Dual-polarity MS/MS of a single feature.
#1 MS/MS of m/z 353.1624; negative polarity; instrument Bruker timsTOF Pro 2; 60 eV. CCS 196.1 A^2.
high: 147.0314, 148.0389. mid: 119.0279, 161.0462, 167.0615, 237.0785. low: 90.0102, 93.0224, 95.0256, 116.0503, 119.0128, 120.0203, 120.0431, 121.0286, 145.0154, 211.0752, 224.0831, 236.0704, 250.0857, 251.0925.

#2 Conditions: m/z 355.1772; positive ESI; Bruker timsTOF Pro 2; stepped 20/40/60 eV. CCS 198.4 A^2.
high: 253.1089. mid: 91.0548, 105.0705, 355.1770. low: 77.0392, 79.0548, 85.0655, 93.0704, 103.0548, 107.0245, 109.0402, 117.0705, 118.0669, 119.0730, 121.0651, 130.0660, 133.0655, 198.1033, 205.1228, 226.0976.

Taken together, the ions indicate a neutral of 354.1697 from 353.1624 as [M-H]-; 354.1699 from 355.1772 as [M+H]+.
Give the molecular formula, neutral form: C19H22N4O3. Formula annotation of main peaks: from the [M+H]+ precursor, 253.1089 C14H13N4O+; 105.0705 C8H9+; 103.0548 C8H7+; 91.0548 C7H7+; 77.0392 C6H5+. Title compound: 3-methyl-N-({4-[(oxan-4-yloxy)methyl]phenyl}methyl)-[1,2]oxazolo[5,4-d]pyrimidin-4-amine. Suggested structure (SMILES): Cc1noc2ncnc(NCc3ccc(COC4CCOCC4)cc3)c12.
